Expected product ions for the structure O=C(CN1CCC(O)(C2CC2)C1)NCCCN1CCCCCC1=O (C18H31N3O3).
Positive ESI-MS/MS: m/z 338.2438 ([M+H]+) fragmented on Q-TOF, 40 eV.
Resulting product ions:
Abundant	122.097 [C8H12N+]
Less abundant	93.070 [C7H9+]	150.092 [C9H12NO+]	154.123 [C9H16NO+]
Low abundance	91.055 [C7H7+]	95.086 [C7H11+]	140.107 [C8H14NO+]	320.234 [C18H30N3O2+]
CCS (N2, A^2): 180.9
